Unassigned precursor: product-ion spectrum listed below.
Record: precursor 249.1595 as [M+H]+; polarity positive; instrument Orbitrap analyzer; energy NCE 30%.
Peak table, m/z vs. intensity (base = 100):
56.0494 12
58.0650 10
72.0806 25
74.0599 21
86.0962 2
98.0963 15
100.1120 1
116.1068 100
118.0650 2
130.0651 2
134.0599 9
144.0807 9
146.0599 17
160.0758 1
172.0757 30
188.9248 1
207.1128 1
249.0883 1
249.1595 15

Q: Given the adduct [M+H]+, what is the neutral mass? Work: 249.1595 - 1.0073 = 248.1522 Da.
3 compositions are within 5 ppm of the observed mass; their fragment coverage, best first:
C14H20N2O2 -1.0 ppm, 88%
C9H21ClN6 +2.4 ppm, 37%
C7H20N8S -3.8 ppm, 26%
C14H20N2O2 explains m/z 116.1068 as C6H14NO+, a fragment for which C9H21ClN6 has no subformula.
C14H20N2O2 was retained as the molecular formula: -1.0 ppm, RDBE 6, best fragment agreement.
Subformula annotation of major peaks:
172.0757 C11H10NO+, loss of C3H11NO
146.0599 C9H8NO+, loss of C5H13NO
116.1068 C6H14NO+, loss of C8H7NO
98.0963 C6H12N+, loss of C8H9NO2
74.0599 C3H8NO+, loss of C11H13NO
72.0806 C4H10N+, loss of C10H11NO2
56.0494 C3H6N+, loss of C11H15NO2
Assign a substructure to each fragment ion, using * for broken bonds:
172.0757 *CC(*)COc1cccc2[nH]ccc12
146.0599 *COc1cccc2[nH]ccc12
116.1068 *CC(O)CNC(C)C
98.0963 *CC(*)CNC(C)C
We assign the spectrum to pindolol, formula C14H20N2O2, SMILES CC(C)NCC(O)COc1cccc2[nH]ccc12.
